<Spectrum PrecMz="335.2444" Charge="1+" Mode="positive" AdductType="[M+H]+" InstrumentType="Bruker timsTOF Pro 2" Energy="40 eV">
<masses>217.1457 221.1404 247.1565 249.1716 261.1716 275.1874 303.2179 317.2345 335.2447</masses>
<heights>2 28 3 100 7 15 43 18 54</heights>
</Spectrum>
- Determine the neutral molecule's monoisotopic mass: 334.2369
- Main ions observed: 303.2179 C17H27N4O+; 249.1716 C13H21N4O+; 221.1404 C11H17N4O+
- Based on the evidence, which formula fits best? C18H30N4O2
- RDBE: 6
- What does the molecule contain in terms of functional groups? alcohol; methoxy; aniline nitrogen; piperidine; pyrimidine
- Enter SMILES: COC1CCN(c2cc(N3CCC(C)(O)CC3)ncn2)CC1(C)C
